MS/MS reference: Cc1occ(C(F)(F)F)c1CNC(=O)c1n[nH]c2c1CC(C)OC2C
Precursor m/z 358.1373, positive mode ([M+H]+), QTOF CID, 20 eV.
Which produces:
163.037[100] 179.082[49] 196.109[83] 208.109[4] 298.120[6] 338.132[4] 358.138[12]
